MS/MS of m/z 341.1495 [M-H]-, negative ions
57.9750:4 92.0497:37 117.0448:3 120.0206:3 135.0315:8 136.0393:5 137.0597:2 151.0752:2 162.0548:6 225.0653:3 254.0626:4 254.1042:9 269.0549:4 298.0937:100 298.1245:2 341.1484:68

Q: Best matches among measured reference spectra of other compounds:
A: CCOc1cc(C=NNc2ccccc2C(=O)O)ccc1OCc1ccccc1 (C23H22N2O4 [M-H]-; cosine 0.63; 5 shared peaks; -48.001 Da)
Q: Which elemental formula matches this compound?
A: C19H22N2O4
Q: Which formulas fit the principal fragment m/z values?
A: 298.0937 C16H14N2O4-; 254.1042 C15H14N2O2-; 92.0497 C6H6N-
Q: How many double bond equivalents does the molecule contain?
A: 10
Q: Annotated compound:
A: 2-((2E)-2-((3-ethoxy-4-propan-2-yloxyphenyl)methylidene)hydrazinyl)benzoic acid
Q: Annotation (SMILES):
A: CCOc1cc(C=NNc2ccccc2C(=O)O)ccc1OC(C)C
Q: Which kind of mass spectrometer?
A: Orbitrap ID-X
Q: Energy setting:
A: 20% (normalized)
